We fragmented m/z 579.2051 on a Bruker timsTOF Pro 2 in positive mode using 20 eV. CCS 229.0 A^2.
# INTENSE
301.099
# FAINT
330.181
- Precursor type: [2M+Na]+
- Exact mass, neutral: 278.1089
- From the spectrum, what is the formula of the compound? C14H18N2O2S
- Sum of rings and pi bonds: 7
